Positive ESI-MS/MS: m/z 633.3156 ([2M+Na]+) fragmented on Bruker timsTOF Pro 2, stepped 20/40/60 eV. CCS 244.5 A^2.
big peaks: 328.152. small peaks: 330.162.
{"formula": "C17H23NO4"}
